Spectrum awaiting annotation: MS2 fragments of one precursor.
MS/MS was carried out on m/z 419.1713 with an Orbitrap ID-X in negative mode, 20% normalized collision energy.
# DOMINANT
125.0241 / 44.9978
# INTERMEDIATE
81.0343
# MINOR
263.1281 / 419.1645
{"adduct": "[M+HCOO]-", "formula": "C21H26O6", "np_class": "Terpenoids > Sesquiterpenoids > Drimane sesquiterpenoids", "smiles": "CC1(C)CCCC2(C)C1C(OC(=O)C=CC=CC=O)C=C1COC(=O)C12O", "name": "Ustusolate e", "main_family": "Trichocomaceae"}
